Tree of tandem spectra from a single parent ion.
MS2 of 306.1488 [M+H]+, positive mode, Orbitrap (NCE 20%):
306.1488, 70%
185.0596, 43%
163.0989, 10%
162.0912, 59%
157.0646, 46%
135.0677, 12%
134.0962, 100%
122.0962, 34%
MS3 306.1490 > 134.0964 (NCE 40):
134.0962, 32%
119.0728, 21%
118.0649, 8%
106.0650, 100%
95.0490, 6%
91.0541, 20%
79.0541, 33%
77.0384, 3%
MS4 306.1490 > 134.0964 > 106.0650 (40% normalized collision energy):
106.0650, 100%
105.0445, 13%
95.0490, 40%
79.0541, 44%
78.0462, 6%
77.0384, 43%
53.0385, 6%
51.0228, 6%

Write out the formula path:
C20H20NO2+ -(C11H8O2)-> C9H12N+ -(C2H4)-> C7H8N+
Q: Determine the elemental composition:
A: C20H19NO2
Q: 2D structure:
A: CCN(C(=O)COc1ccc2ccccc2c1)c1ccccc1
